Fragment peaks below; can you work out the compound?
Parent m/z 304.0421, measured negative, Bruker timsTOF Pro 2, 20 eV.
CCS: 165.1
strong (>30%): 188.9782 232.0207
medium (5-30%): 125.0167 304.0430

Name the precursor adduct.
[M-H]-
Monoisotopic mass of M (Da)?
305.0489
Assign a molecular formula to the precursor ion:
C12H15ClNO4S-
Exercise: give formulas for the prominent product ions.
232.0207 C9H11ClNO2S-; 188.9782 C7H6ClO2S-; 125.0167 C7H6Cl-
What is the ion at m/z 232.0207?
C9H11ClNO2S-
What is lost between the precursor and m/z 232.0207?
C3H4O2
What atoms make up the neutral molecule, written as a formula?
C12H16ClNO4S
Degree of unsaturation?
5
Substructures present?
carboxylic acid, sulfonamide, benzene ring, aryl chloride
SMILES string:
CCN(C(C)C(=O)O)S(=O)(=O)c1ccc(Cl)c(C)c1
